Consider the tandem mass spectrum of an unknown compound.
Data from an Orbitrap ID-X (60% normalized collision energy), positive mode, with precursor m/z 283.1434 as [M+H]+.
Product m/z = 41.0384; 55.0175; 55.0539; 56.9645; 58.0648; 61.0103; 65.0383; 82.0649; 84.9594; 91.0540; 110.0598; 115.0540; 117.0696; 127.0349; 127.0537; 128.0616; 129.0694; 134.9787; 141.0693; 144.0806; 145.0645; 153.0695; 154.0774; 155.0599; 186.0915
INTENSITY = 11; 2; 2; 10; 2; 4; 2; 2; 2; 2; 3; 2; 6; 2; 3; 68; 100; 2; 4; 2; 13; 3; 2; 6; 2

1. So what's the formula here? C17H18N2O2
2. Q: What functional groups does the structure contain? amide, benzene ring
3. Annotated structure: O=C(NC1C2Cc3ccccc3C21)C1CC(C2CC2)=NO1
